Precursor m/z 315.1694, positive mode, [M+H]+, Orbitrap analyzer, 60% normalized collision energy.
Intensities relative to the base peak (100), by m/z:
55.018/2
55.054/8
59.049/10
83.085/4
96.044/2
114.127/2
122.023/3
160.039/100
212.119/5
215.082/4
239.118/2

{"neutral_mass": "314.1630", "precursor_ion": "C18H23N2O3+", "formula": "C18H22N2O3", "rdbe": "9", "name": "N-cyclohexyl-3-(1,3-dioxo-1,3-dihydro-2H-isoindol-2-yl)-N-methylpropanamide", "smiles": "CN(C(=O)CCN1C(=O)c2ccccc2C1=O)C1CCCCC1"}
